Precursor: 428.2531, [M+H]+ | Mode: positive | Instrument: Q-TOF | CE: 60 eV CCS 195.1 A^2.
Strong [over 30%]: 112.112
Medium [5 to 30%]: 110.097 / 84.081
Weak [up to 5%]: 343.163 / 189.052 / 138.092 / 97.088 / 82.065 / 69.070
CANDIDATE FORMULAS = C22H32F3N3O2 (+2.7 ppm), C15H29F4N9O (+6.3 ppm), C19H41NO5S2 (+7.5 ppm), C24H33F4NO (-9.4 ppm); 71 CHNOPSFCl formulas within 10 ppm
FORMULA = C22H32F3N3O2
NAME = 1'-ethyl-N-{2-[4-(trifluoromethoxy)phenyl]ethyl}-[1,4'-bipiperidine]-4-carboxamide
SMILES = C(=O)(NCCc1ccc(OC(F)(F)F)cc1)C1CCN(C2CCN(CC)CC2)CC1
